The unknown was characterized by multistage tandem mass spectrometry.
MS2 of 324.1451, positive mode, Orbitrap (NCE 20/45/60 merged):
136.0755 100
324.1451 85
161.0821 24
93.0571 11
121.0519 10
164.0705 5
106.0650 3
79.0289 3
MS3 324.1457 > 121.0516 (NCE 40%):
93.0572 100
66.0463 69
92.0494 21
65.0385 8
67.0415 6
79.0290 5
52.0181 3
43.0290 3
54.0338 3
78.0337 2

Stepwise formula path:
C17H18N5O2+ -(C12H13NO2)-> C5H5N4+
adduct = [M+H]+
formula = C17H17N5O2
name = 3-cyclopropyl-N-(4-methoxy-2-methylphenyl)-[1,2,4]triazolo[4,3-b]pyridazine-6-carboxamide
smiles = COc1ccc(NC(=O)c2ccc3nnc(C4CC4)n3n2)c(C)c1
